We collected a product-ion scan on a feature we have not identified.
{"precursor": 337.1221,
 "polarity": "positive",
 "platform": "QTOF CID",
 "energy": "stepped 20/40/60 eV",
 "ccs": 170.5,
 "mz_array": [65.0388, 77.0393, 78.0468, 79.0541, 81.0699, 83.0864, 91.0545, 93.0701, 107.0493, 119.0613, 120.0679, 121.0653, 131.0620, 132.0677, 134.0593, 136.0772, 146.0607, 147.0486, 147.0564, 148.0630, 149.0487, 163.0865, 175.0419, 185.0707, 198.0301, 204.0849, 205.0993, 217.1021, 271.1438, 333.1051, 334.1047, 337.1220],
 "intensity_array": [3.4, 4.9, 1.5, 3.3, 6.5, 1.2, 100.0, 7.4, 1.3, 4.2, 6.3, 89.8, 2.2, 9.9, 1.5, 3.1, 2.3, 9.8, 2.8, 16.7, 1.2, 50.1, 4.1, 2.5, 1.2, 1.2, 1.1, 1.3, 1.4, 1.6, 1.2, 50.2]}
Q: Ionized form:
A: [M+H]+
Q: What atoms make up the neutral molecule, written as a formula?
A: C16H20N2O4S
Q: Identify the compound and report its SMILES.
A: COc1ccccc1Cc1noc(CC2CCCS(=O)(=O)C2)n1
